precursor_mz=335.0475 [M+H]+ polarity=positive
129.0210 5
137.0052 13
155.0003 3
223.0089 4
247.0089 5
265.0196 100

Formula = C13H11ClN6OS
Smiles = O=C(CC(c1ccsc1)n1cnnn1)Nc1ccc(Cl)cn1
Instrument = Orbitrap ID-X
Collision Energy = NCE 15%
